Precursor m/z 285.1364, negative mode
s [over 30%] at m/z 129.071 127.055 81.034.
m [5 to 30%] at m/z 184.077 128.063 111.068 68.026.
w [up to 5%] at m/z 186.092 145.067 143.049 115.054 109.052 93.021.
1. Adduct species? [M-H]-
2. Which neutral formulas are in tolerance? C10H21F3N4S (-0.8 ppm), C15H18N4O2 (+2.4 ppm), C12H22ClF3N2 (+4.6 ppm), C12H24F2O3S (+7.9 ppm), C12H22N4O2S (-9.3 ppm); 22 CHNOPSFCl formulas within 10 ppm
3. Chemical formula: C15H18N4O2
4. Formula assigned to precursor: C15H17N4O2-
5. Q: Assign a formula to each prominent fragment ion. 184.077 C12H10NO-, 129.071 C10H9-, 128.063 C10H8-, 127.055 C10H7-, 111.068 C4H7N4-, 93.021 C3HN4-, 81.034 C5H5O-, 68.026 C2H2N3-
6. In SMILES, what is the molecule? CN(Cc1nnc[nH]1)C(=O)C1(O)CCc2ccccc2C1
7. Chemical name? 2-hydroxy-N-methyl-N-[(4H-1,2,4-triazol-3-yl)methyl]-1,2,3,4-tetrahydronaphthalene-2-carboxamide
8. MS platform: Bruker timsTOF Pro 2
9. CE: 60 eV
10. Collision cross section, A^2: 166.8
